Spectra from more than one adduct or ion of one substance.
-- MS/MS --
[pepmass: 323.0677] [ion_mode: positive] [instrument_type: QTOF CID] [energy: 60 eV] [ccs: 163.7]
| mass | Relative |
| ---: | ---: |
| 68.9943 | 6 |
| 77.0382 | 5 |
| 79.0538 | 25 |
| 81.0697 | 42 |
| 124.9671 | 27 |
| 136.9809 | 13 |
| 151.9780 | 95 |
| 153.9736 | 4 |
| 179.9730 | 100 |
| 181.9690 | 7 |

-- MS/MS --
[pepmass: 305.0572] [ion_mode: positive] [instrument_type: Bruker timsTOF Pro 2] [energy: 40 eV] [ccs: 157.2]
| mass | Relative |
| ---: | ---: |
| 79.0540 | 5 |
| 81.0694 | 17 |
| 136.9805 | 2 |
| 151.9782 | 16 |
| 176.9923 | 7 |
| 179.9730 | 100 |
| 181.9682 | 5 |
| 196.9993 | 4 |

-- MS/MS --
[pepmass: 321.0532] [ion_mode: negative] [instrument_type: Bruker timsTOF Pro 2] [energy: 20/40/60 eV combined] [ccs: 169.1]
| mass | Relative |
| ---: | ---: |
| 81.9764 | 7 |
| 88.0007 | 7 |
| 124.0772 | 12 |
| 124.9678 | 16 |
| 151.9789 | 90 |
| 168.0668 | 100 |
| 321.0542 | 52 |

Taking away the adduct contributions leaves 322.0604 from 323.0677 as [M+H]+; 322.0605 from 305.0572 as [M+H-H2O]+; 322.0605 from 321.0532 as [M-H]-.
- What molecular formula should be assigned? C12H13F3N2O3S
- Main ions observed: from the [M-H]- precursor, 168.0668 C8H10NO3-; 151.9789 C4HF3NS-; 124.0772 C7H10NO-
- What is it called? 4-[5-(trifluoromethyl)-1,3-thiazole-4-amido]cyclohexane-1-carboxylic acid
- Assigned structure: O=C(NC1CCC(C(=O)O)CC1)c1ncsc1C(F)(F)F
